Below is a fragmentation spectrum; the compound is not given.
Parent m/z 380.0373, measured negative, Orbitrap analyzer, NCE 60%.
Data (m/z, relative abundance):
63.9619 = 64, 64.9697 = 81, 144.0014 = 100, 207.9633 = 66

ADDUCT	[M+HCOO]-
NEUTRAL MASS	335.0394
FORMULA	C13H15ClFNO4S
RDBE	6
SMILES	O=S(=O)(c1cc(F)ccc1Cl)N1CCCC1CCC(=O)O
